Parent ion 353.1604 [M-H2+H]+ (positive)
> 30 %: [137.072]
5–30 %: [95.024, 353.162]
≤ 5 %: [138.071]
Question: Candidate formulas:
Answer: C19H30O2S2 (+0.1 ppm), C19H22N4O3 (-1.2 ppm), C14H22F4N4O2 (+2.5 ppm), C16H28F2O4S (+3.2 ppm), C17H29F3S2 (+7.0 ppm); 53 CHNOPSFCl formulas within 10 ppm
Question: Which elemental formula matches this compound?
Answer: C19H22N4O3
Question: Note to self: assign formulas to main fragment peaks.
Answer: 137.072 C7H9N2O+, 95.024 C4H3N2O+
Question: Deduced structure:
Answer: CCCn1cc(C(=O)N2CCc3c(cccc3N3CCOC3=O)C2)cn1
Question: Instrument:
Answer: Bruker timsTOF Pro 2
Question: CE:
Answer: 20 eV
Question: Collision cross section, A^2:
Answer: 189.2
